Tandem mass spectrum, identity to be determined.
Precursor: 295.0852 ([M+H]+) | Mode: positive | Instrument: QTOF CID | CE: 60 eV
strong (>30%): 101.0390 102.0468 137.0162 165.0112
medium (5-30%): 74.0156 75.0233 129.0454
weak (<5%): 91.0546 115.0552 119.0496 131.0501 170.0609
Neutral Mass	294.0771
Fragments	165.0112 C9H6ClO+, 137.0162 C8H6Cl+, 102.0468 C8H6+, 101.0390 C8H5+, 91.0546 C7H7+
Formula	C14H15ClN2O3
Rdbe	8
Smiles	NC(=O)C1CC(O)CN1Cc1c(Cl)oc2ccccc12
